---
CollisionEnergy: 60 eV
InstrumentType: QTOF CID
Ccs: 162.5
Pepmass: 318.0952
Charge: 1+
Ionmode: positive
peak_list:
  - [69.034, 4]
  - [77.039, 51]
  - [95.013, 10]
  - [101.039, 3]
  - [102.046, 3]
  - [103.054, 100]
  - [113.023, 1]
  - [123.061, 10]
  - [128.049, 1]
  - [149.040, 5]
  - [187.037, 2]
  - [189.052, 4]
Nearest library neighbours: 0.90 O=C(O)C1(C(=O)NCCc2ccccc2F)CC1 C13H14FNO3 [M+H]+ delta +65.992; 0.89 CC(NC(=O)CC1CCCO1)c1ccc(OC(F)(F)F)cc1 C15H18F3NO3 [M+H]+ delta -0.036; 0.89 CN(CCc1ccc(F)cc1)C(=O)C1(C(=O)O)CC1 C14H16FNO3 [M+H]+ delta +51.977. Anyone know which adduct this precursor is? [M+H]+. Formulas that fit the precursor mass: C14H14F3NO4 (+1.4 ppm), C11H24ClNO3S2 (-2.2 ppm), C14H20ClNO3S (+8.5 ppm), C12H13F6NO2 (+9.1 ppm); 60 CHNOPSFCl formulas within 10 ppm. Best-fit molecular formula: C14H14F3NO4. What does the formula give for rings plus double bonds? 7. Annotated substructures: carboxylic acid, amide, benzene ring, trifluoromethyl. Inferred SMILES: O=C(O)C1(C(=O)NCCc2ccccc2OC(F)(F)F)CC1.
